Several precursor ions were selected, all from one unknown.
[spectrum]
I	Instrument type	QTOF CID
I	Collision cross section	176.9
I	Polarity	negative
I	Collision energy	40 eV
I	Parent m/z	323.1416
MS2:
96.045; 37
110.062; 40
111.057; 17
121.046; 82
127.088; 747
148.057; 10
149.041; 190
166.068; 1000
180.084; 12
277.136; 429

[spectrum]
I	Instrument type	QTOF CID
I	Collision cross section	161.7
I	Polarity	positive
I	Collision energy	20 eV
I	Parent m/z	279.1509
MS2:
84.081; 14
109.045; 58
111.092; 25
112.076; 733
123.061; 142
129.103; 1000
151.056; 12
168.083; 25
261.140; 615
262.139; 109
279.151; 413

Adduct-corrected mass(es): 278.1434 from 323.1416 as [M+HCOO]-, 278.1436 from 279.1509 as [M+H]+.
Formula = C15H19FN2O2
Fragments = from the [M+H]+ precursor, 261.140 C15H18FN2O+, 129.103 C6H13N2O+, 123.061 C8H8F+, 112.076 C6H10NO+, 109.045 C7H6F+
Smiles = CC1(CNC(=O)CCc2ccc(F)cc2)CCC(=O)N1
